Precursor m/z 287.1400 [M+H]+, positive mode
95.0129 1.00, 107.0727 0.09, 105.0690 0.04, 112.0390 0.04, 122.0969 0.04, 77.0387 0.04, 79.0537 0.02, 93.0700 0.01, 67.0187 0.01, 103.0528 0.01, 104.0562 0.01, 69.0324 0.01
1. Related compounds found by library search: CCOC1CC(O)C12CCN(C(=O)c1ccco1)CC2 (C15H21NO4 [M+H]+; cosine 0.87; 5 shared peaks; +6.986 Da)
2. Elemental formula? C16H18N2O3
3. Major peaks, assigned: 122.0969 C8H12N+, 112.0390 C5H6NO2+, 107.0727 C7H9N+, 105.0690 C8H9+, 95.0129 C5H3O2+, 77.0387 C6H5+
4. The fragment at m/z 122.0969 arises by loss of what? C8H7NO3
5. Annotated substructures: amide, benzene ring, furan
6. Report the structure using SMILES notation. O=C(CCNC(=O)c1ccco1)Nc1ccc(C)c(C)c1
7. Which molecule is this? N-(3,4-dimethylphenyl)-3-[(furan-2-yl)formamido]propanamide
8. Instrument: Bruker timsTOF Pro 2
9. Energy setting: 60 eV
10. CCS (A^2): 171.2
